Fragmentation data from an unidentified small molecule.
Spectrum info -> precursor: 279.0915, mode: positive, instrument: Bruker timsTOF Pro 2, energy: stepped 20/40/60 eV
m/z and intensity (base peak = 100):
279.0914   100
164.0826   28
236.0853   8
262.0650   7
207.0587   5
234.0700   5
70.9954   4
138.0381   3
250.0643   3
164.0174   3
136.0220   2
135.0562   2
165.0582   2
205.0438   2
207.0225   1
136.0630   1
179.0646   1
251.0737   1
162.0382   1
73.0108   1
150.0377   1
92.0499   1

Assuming [M+H]+, what neutral mass results? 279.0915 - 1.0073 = 278.0842 Da.
Candidates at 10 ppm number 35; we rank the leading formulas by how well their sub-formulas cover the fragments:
C12H14N4O2S +1.7 ppm, 100%
C9H15FN4O3S -2.4 ppm, 98%
C6H13F3N4O5 +1.5 ppm, 87%
C9H12F2N4O4 +5.6 ppm, 87%
Fragments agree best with C12H14N4O2S, which has 8 rings plus double bonds and a +1.7 ppm error.
With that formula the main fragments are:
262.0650 C12H12N3O2S+, loss of ammonia (H3N)
236.0853 C11H14N3OS+, loss of isocyanic acid (CHNO)
234.0700 C11H12N3OS+, loss of formamide (or NH3 + CO) (CH3NO)
The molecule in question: 4-methyl-2-(2,5,6-trimethyl-3-oxo-2,3-dihydropyridazin-4-yl)-1,3-thiazole-5-carboxamide (C12H14N4O2S), SMILES Cc1nc(-c2c(C)c(C)nn(C)c2=O)sc1C(N)=O.
